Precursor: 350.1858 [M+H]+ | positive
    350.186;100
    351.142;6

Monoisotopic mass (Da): 349.1790. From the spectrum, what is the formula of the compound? C21H23N3O2. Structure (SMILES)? Cc1nc2ccccc2c(=O)n1-c1cccc(NC(=O)CC(C)(C)C)c1. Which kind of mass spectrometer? Orbitrap ID-X. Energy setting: 20% (normalized).
